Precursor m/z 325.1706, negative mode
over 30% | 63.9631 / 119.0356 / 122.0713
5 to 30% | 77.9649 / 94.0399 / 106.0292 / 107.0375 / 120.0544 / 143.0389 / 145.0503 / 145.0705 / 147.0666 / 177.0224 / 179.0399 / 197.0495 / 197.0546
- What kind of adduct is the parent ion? [M-H]-
- What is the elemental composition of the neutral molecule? C15H26N4O2S
- Formula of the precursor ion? C15H25N4O2S-
- Molecular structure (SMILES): O=S(=O)(CCC1CCCCC1)NCc1nnc2n1CCCC2
- Molecule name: 2-cyclohexyl-N-({5H,6H,7H,8H-[1,2,4]triazolo[4,3-a]pyridin-3-yl}methyl)ethane-1-sulfonamide
- Instrument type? Bruker timsTOF Pro 2
- Energy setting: 60 eV
- CCS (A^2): 186.0
